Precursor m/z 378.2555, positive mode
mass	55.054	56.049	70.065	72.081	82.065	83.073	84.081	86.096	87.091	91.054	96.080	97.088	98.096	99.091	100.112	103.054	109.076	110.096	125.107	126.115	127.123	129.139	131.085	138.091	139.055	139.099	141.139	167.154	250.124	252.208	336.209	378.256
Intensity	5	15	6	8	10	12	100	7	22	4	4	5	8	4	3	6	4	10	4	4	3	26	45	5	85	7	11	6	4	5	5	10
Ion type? [M+H]+. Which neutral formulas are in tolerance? C22H36NO2P (-0.4 ppm), C21H32FN3O2 (+1.0 ppm), C11H30F3N9O2 (+2.0 ppm), C13H31N9O4 (-4.4 ppm); 13 CHNOPSFCl formulas within 5 ppm. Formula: C21H32FN3O2. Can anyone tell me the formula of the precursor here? C21H33FN3O2+. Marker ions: 84.081 = tetrahydropyridinium (piperidine type). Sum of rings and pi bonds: 7. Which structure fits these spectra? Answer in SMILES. CC(Oc1cccc(F)c1)C(=O)N1CCC(N2CCN(C(C)C)CC2)CC1. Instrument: Orbitrap ID-X. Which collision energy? 45% (normalized).
